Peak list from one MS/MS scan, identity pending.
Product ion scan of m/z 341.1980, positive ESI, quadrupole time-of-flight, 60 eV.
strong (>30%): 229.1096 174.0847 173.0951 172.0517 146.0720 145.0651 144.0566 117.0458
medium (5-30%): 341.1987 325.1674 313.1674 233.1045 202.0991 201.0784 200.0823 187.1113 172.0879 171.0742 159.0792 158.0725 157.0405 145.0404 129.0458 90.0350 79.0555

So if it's [M+H]+, the molecule itself is 341.1980 - 1.0073 = 340.1907 Da.
37 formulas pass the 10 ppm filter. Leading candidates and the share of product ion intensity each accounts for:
C19H24N4O2 +2.3 ppm, 92%
C14H25ClN8 +4.9 ppm, 70%
C12H21FN10O +6.9 ppm, 79%
C14H22F2N8 -8.3 ppm, 70%
C17H23F3N4 +9.5 ppm, 86%
m/z 172.0517: C9H6N3O+ (C19H24N4O2); unassigned (C17H23F3N4).
On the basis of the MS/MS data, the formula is C19H24N4O2 (+2.3 ppm; 10 rings and double bonds).
What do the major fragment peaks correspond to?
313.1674 C17H21N4O2+, loss of ethylene (C2H4)
229.1096 C12H13N4O+, loss of C7H12O
172.0879 C10H10N3+, loss of C9H15NO2
172.0517 C9H6N3O+, loss of C10H19NO
146.0720 C8H8N3+, loss of C11H17NO2
144.0566 C8H6N3+, loss of C11H19NO2
129.0458 C8H5N2+, loss of C11H20N2O2
Fragmentation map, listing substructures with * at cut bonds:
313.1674 *Nc1ncnc2cc(C(=O)N3CCOC4(CCCC4)C3)ccc12
172.0879 *c1ccc2c(NCC)ncnc2c1
172.0517 *Nc1ncnc2cc(C(*)=O)ccc12
146.0720 *Nc1ncnc2cc(*)ccc12
Candidate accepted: C1COC2(CCCC2)CN1C(=O)c1ccc2c(NCC)ncnc2c1, C19H24N4O2.
